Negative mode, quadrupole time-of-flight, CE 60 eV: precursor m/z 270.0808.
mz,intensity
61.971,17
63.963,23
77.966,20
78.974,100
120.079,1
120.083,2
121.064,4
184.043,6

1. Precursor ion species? [M-H]-
2. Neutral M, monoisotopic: 271.0878
3. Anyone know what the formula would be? C12H17NO4S
4. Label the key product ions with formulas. 78.974 HNO2S-, 77.966 NO2S-, 63.963 O2S-
5. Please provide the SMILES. Cc1ccc(C)c(S(=O)(=O)NCCCC(=O)O)c1
